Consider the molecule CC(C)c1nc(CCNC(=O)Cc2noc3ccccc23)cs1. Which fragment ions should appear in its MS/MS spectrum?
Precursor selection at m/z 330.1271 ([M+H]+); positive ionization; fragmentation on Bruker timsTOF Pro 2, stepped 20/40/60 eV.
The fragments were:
S (over 30%): [330.128 [C17H20N3O2S+], 171.096 [C8H15N2S+], 160.040 [C9H6NO2+], 154.069 [C8H12NS+], 142.069 [C7H12NS+]]
M (5 to 30%): [139.045 [C7H9NS+], 138.038 [C7H8NS+], 133.029, 132.045 [C8H6NO+], 104.050 [C7H6N+], 85.011, 77.039 [C6H5+]]
W (up to 5%): [312.118 [C17H18N3OS+], 197.075 [C9H13N2OS+], 173.093, 156.066, 127.046 [C6H9NS+], 112.022 [C5H6NS+], 105.034, 102.034 [C7H4N+]]
